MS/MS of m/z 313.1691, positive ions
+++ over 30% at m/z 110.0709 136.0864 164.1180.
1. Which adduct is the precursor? [M+H]+
2. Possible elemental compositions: C14H24N4O2S (-0.6 ppm), C13H26ClFN2O3 (+0.7 ppm), C14H30ClO3P (-0.9 ppm), C9H25ClN8S (+2.2 ppm), C11H25FN4O3S (-4.2 ppm); 14 CHNOPSFCl formulas within 5 ppm
3. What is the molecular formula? C14H24N4O2S
4. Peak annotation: 164.1180 C9H14N3+; 136.0864 C7H10N3+; 110.0709 C5H8N3+
5. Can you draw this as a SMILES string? C1CCN(S(=O)(=O)CC(C)C)CC1c1nnc2n1CCC2
6. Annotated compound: 1-(2-methylpropanesulfonyl)-3-{5H,6H,7H-pyrrolo[2,1-c][1,2,4]triazol-3-yl}piperidine
7. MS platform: Orbitrap ID-X
8. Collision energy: NCE 60
